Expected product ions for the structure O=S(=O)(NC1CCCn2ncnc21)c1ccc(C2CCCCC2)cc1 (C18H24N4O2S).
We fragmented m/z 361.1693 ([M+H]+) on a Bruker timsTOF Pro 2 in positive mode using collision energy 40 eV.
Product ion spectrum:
91.055 0.05 / 122.072 1.00 / 159.118 0.08 / 187.124 0.05
